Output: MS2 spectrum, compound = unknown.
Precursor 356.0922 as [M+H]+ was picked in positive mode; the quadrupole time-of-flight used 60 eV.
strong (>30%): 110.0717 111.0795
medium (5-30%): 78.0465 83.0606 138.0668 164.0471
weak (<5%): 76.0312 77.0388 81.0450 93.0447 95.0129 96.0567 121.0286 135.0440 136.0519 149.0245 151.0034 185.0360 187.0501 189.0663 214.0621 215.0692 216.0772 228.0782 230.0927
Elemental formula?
C14H17N3O6S
Suggested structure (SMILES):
c1(NS(=O)(=O)c2cc(OC)c(OC)c(C(=O)O)c2)cc(C)n(C)n1
